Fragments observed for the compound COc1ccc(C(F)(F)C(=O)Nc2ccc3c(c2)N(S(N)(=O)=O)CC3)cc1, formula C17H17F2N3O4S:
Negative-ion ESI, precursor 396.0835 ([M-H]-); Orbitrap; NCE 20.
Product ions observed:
m/z;intensité
396.0837;100
77.9649;86
317.1104;31
283.0880;10
252.0439;5
332.1219;3
79.9806;3
